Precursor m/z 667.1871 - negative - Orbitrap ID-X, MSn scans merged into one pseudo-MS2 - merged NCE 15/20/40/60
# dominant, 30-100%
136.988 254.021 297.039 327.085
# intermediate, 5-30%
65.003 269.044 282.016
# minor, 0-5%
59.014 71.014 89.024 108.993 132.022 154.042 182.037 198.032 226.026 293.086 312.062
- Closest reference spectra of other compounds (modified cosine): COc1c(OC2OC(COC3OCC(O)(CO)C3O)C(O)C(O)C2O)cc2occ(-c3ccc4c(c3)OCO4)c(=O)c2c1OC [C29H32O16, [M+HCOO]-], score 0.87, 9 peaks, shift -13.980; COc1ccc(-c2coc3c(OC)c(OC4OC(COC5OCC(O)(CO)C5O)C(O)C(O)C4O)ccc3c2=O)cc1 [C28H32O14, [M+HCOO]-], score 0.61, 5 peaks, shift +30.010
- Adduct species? [M+HCOO]-
- Formula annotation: C29H34O15
- What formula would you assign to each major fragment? 327.085 C18H15O6-; 254.021 C14H6O5-; 65.003 C4HO-
- Please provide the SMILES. COc1ccc(-c2coc3c(OC)c(OC)cc(OC4OC(CO)C(O)C(O)C4OC4OCC(O)C(O)C4O)c3c2=O)cc1
